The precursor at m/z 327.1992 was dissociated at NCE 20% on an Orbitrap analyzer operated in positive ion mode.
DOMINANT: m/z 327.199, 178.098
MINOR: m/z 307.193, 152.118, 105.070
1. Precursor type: [M+H]+
2. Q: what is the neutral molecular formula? C16H24F2N4O
3. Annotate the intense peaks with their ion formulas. 178.098 C9H12N3O+, 152.118 C8H14N3+
4. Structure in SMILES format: O=C(NCC1CCCCC1(F)F)N1CCC(c2cnc[nH]2)CC1
